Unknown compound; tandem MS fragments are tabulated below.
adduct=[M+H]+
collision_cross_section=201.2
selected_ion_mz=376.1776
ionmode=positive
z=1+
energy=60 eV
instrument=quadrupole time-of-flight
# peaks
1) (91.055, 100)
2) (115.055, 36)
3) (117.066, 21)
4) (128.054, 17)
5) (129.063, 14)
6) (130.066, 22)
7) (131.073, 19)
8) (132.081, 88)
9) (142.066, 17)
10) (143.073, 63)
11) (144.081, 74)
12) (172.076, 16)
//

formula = C21H21N5O2
smiles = Cc1ccc(-n2nnc(C(=O)Nc3ccc4c(c3)C(=O)N(C)CC4)c2C)cc1
